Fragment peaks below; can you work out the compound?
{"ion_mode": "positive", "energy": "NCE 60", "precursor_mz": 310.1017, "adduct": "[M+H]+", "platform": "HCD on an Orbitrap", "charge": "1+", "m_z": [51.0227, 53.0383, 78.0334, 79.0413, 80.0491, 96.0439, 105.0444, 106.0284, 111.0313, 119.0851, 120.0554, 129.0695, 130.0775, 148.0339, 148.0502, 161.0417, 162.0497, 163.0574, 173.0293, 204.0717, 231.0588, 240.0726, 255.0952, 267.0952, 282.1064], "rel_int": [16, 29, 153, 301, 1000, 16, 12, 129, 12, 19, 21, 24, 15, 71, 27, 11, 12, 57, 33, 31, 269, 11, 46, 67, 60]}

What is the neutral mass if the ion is [M+H]+? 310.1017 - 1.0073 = 309.0944 Da.
Candidates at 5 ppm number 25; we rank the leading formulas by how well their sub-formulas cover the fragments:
C14H16FN3O2S -1.0 ppm, 100%
C17H15N3OS +2.7 ppm, 100%
C12H18F2NO4P +0.9 ppm, 93%
C11H14F3N3O4 +2.5 ppm, 92%
Coverage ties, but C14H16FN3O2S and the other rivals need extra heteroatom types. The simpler C17H15N3OS is right (+2.7 ppm; RDBE 12).
Observed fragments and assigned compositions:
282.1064 C16H16N3S+, loss of carbon monoxide (CO)
231.0588 C12H11N2OS+, loss of C5H5N
173.0293 C10H7NS+, loss of C7H9N2O
106.0284 C6H4NO+, loss of C11H12N2S
80.0491 C5H6N+, loss of C12H10N2OS
79.0413 C5H5N+, loss of C12H11N2OS
78.0334 C5H4N+, loss of C12H12N2OS
Here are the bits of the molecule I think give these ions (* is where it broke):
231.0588 *C(=O)Nc1nc(-c2ccc(C)c(C)c2)cs1
106.0284 *C(=O)c1ccncc1
80.0491 *c1ccncc1
79.0413 *c1ccncc1
Answer: C17H15N3OS, c1(NC(=O)c2ccncc2)nc(-c2ccc(C)c(C)c2)cs1
